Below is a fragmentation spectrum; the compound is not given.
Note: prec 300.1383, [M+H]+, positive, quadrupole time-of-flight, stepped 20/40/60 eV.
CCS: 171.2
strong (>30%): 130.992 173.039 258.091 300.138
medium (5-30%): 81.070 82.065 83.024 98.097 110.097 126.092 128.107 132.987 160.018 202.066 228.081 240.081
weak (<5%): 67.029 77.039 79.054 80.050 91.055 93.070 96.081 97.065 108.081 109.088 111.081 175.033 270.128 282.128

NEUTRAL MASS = 299.1304
PRECURSOR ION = C13H22N3O3S+
FRAGMENTS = 258.091 C10H16N3O3S+; 173.039 C6H9N2O2S+; 130.992 C3H3N2O2S+; 126.092 C7H12NO+; 110.097 C7H12N+
NEUTRAL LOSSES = C3H6 (propene) to 258.091
FORMULA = C13H21N3O3S
RDBE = 5
GROUPS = sulfonamide; pyrrolidine; pyrazole
SMILES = CC(C)n1cc(S(=O)(=O)N2CCC3(CCOC3)C2)cn1
